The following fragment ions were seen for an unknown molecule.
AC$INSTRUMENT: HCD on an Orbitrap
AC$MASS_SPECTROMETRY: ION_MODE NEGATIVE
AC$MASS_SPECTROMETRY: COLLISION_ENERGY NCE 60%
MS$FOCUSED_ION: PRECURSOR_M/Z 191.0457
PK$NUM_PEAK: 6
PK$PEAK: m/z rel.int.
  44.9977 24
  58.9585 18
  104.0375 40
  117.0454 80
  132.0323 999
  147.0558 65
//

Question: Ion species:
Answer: [M-H]-
Question: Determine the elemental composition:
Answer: C9H8N2O3
Question: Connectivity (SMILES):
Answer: OC(=O)Cn1c(=O)[nH]c2ccccc21
